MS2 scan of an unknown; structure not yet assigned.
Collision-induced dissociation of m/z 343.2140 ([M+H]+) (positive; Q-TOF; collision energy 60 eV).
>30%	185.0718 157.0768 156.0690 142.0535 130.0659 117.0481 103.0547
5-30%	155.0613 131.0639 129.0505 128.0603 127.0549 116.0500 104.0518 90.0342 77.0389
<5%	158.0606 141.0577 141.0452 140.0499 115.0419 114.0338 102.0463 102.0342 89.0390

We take [M+H]+, so the intact neutral weighs 343.2140 - 1.0073 = 342.2067 Da.
Note: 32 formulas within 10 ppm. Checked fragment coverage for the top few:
C19H26N4O2 +3.4 ppm, 83%
C14H24F2N8 -7.2 ppm, 46%
C24H26N2 -8.4 ppm, 67%
m/z 185.0718 -> C11H9N2O+ (from C19H26N4O2); no match within C24H26N2.
Most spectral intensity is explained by C19H26N4O2; it sits at +3.4 ppm with RDBE 9.
Interpretation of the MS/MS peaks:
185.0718 C11H9N2O+, loss of C8H18N2O
157.0768 C10H9N2+, loss of C9H18N2O2
156.0690 C10H8N2+, loss of C9H19N2O2
142.0535 C9H6N2+, loss of C10H21N2O2
130.0659 C9H8N+, loss of C10H19N3O2
Substructure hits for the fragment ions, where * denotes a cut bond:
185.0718 *C(=O)c1ccc(-n2cc(C)cn2)cc1
157.0768 *c1ccc(-n2cc(C)cn2)cc1
156.0690 *c1ccc(-n2cc(C)cn2)cc1
142.0535 *c1ccc(-n2cc(*)cn2)cc1
Identified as Cc1cnn(-c2ccc(C(=O)N3CCN(CC(C)(C)O)CC3)cc2)c1 (molecular formula C19H26N4O2).
